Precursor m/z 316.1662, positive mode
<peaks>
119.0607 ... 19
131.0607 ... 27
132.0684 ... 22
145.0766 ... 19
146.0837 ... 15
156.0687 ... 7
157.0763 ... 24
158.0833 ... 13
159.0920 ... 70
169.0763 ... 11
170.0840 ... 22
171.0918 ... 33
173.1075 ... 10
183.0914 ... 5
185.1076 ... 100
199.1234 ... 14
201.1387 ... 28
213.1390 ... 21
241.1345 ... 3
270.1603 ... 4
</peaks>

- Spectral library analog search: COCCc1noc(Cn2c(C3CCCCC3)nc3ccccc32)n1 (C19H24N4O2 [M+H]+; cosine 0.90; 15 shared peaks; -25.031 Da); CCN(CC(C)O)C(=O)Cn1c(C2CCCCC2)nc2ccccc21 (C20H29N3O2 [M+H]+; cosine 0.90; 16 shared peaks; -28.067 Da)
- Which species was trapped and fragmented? [M+H]+
- Monoisotopic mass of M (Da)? 315.1583
- Candidate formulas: C17H21N3O3 (+2.0 ppm), C11H23F2N3O5 (-5.2 ppm), C11H22N7O2P (+5.3 ppm), C12H27FNO5P (-6.9 ppm); 34 CHNOPSFCl formulas within 10 ppm
- Formula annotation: C17H21N3O3
- Looking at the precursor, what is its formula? C17H22N3O3+
- Assign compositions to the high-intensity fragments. 201.1387 C13H17N2+, 185.1076 C12H13N2+, 171.0918 C11H11N2+, 170.0840 C11H10N2+, 159.0920 C10H11N2+, 157.0763 C10H9N2+, 132.0684 C8H8N2+, 131.0607 C8H7N2+
- Molecular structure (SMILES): O=C(O)CNC(=O)Cn1c(C2CCCCC2)nc2ccccc21
- Instrument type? Bruker timsTOF Pro 2
- CE: 60 eV
- CCS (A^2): 177.3
